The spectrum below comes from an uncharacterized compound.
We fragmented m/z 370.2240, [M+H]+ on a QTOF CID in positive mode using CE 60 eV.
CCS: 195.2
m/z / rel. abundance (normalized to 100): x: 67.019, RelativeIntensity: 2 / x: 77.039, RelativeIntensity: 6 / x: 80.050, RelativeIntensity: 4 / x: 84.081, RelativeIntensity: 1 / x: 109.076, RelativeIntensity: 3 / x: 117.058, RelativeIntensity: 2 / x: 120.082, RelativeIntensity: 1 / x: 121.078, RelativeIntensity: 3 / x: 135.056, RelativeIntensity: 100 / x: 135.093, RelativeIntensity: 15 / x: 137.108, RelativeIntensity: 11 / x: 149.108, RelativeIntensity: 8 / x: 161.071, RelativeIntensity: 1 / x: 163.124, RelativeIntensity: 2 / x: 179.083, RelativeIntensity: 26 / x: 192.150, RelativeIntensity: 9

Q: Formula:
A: C20H27N5O2
Q: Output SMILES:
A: CC1Cc2c(C(=O)N3CCC(c4cnc(N)cc4C)CC3)n[nH]c2C(C)O1
